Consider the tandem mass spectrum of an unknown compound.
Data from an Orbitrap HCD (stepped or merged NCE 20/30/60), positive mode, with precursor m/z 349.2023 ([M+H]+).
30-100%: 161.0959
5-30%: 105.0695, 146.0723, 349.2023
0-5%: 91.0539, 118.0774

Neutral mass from [M+H]+: 349.2023 - 1.0073 = 348.1950 Da.
Mass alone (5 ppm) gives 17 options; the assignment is C21H24N4O, error 0.0 ppm, RDBE 12.
Here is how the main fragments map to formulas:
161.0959 C11H13O+, loss of C10H12N4
105.0695 C8H9+, loss of C13H16N4O
91.0539 C7H7+, loss of C14H18N4O
Fragments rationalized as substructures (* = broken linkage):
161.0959 *C(=O)c1ccc(C(C)(C)C)cc1
105.0695 *c1ccc(C)c(C)c1
These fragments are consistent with 1-(4-tert-butylbenzoyl)-3-(3,4-dimethylphenyl)-1H-1,2,4-triazol-5-amine, C21H24N4O (Cc1ccc(-c2nc(N)n(C(=O)c3ccc(C(C)(C)C)cc3)n2)cc1C).
